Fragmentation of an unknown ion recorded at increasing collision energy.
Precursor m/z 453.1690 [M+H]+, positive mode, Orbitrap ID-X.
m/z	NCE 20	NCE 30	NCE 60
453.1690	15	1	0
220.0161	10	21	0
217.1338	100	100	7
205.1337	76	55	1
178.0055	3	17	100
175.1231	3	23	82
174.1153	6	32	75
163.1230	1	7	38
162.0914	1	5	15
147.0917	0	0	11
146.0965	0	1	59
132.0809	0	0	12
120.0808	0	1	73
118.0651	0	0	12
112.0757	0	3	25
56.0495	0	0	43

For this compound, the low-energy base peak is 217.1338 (C13H17N2O+) and the high-energy base peak is 178.0055 (C9H5ClNO+).
1. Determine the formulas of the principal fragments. 220.0161 C11H7ClNO2+, 217.1338 C13H17N2O+, 205.1337 C12H17N2O+, 178.0055 C9H5ClNO+, 175.1231 C11H15N2+, 174.1153 C11H14N2+, 163.1230 C10H15N2+, 147.0917 C9H11N2+
2. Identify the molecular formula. C24H25ClN4O3
3. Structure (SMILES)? CC(=O)N1CCN(c2ccccc2CNC(=O)c2c(-c3ccccc3Cl)noc2C)CC1
